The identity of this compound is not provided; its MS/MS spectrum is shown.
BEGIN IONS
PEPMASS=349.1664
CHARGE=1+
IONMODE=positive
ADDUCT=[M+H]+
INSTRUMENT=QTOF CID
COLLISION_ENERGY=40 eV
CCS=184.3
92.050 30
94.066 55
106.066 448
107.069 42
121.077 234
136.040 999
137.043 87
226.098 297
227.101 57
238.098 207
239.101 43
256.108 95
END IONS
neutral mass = 348.1586
precursor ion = C20H21N4O2+
fragments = 226.098 C13H12N3O+, 136.040 C7H6NO2+, 106.066 C7H8N+
formula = C20H20N4O2
rdbe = 13
groups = amide, aniline nitrogen, benzene ring, pyridine
smiles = Cc1cc(=O)c(C(=O)Nc2ccccc2NCCc2ccccn2)c[nH]1
